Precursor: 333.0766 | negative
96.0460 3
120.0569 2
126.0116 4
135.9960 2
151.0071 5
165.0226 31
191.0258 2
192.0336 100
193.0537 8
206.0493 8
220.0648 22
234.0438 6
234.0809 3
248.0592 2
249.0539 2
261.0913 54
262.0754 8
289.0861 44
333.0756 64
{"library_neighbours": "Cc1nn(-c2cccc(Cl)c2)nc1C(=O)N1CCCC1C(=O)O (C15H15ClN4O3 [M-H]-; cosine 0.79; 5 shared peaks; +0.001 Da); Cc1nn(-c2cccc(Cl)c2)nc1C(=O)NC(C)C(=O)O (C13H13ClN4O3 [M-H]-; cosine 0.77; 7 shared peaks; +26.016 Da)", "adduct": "[M-H]-", "formula": "C15H15ClN4O3", "fragments": "289.0861 C14H14ClN4O-; 261.0913 C13H14ClN4-; 234.0438 C11H9ClN3O-; 192.0336 C9H7ClN3-; 96.0460 C5H6NO-", "rdbe": "10", "smiles": "Cc1nn(-c2cccc(Cl)c2)nc1C(=O)N(CC(=O)O)C1CC1", "instrument": "Bruker timsTOF Pro 2", "collision_energy": "20 eV", "ccs": "183.4"}
